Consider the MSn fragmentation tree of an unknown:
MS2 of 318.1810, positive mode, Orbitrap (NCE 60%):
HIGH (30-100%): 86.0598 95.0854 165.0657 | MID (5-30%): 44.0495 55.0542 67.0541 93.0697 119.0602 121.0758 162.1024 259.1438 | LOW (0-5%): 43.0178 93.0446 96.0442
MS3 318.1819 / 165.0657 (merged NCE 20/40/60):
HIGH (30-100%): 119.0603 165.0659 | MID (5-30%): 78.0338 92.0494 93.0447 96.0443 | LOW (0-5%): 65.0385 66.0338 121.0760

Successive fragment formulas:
C17H24N3O3+, minus C9H15NO gives C8H9N2O2+
Q: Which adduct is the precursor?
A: [M+H]+
Q: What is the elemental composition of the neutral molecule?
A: C17H23N3O3
Q: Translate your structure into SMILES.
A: CC(=O)N1CCN(c2cccc(C(=O)O)n2)CC12CCCCC2
